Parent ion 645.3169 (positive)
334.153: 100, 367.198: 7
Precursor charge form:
[2M+Na]+
What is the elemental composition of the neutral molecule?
C18H21N3O2
Major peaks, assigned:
334.153 C18H21N3NaO2+
MS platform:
Bruker timsTOF Pro 2
CE:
60 eV
Collision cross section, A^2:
253.4
